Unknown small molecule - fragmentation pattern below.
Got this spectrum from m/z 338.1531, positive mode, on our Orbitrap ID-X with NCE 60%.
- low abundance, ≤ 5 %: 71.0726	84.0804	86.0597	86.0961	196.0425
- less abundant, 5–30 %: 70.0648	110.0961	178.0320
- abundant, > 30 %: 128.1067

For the [M+H]+ case the neutral comes to 338.1531 - 1.0073 = 337.1458 Da.
There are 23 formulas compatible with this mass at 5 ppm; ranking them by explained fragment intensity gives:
C16H23N3O3S -0.6 ppm, 100%
C14H17F2N7O -1.3 ppm, 96%
C9H23N9OS2 -2.6 ppm, 96%
No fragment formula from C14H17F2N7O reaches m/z 178.0320, yet C16H23N3O3S explains it as C9H8NOS+.
Looks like C16H23N3O3S is the answer: fragments fit, -0.6 ppm, RDBE 7.
Subformula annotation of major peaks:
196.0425 C9H10NO2S+, loss of C7H14N2O
178.0320 C9H8NOS+, loss of C7H16N2O2
128.1067 C7H14NO+, loss of C9H10N2O2S
110.0961 C7H12N+, loss of C9H12N2O3S
84.0804 C5H10N+, loss of C11H14N2O3S
71.0726 C4H9N+, loss of C12H15N2O3S
70.0648 C4H8N+, loss of C12H16N2O3S
The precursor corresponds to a C16H23N3O3S species with structure CC1CN(CC(=O)Nc2sc3c(c2C(N)=O)CCC3)CC(C)O1.
